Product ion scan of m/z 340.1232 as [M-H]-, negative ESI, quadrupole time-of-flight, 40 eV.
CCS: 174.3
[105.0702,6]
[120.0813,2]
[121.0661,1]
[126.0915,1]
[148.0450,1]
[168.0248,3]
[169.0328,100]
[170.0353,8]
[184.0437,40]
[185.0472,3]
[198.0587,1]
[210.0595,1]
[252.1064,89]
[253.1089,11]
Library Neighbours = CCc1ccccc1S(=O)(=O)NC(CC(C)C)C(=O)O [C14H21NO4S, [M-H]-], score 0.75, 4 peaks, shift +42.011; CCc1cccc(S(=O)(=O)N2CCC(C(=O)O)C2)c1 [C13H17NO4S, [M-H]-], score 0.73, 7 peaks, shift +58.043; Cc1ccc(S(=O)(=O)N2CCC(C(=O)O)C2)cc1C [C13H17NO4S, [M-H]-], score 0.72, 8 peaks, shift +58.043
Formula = C16H23NO5S
Name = 5-{[3-(1-hydroxyethyl)piperidin-1-yl]sulfonyl}-2,3-dimethylbenzoic acid
Smiles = Cc1cc(S(=O)(=O)N2CCCC(C(C)O)C2)cc(C(=O)O)c1C
